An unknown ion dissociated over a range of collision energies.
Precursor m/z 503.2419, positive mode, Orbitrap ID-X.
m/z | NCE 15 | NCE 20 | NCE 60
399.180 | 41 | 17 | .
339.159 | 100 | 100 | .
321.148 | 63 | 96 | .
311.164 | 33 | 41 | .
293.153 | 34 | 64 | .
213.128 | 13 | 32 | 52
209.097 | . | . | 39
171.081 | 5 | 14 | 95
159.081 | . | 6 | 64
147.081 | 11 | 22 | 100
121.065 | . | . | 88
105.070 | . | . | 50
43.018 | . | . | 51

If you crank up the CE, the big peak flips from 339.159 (C21H23O4+) to 147.081 (C10H11O+).
1. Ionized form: [M+H]+
2. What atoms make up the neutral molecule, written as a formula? C28H35FO7
3. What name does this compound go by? amcinonide
4. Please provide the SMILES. CC(=O)OCC(=O)C12OC3(CCCC3)OC1CC1C3CCC4=CC(=O)C=CC4(C)C3(F)C(O)CC12C
